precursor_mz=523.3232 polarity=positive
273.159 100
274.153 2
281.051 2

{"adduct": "[2M+Na]+", "formula": "C14H22N2O2", "rdbe": "5", "instrument": "Bruker timsTOF Pro 2", "collision_energy": "20/40/60 eV combined", "ccs": "239.1"}
